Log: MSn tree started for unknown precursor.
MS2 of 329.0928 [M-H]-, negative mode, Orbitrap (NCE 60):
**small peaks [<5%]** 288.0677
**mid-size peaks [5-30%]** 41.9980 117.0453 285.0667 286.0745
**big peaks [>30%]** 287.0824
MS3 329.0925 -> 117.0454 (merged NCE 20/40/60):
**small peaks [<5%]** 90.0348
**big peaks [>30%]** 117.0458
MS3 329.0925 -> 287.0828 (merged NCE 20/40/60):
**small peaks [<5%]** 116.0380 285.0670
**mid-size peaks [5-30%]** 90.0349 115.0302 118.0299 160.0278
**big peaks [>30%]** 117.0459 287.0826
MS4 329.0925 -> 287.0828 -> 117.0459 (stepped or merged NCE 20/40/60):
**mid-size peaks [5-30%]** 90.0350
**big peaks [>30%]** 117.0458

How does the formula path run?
C20H13N2O3- -(C13H8O3)-> C7H5N2-
C20H13N2O3- -(C2H2O)-> C18H11N2O2- -(C11H6O2)-> C7H5N2-
Question: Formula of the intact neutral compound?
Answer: C20H14N2O3
Question: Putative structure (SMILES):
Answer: CC(=O)Nc1ccc2c(c1)C(=O)N(c1ccc3ccccc3c1)C2=O
Question: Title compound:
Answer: N-[2-(2-naphthyl)-1,3-dioxo-2,3-dihydro-1H-isoindol-5-yl]acetamide
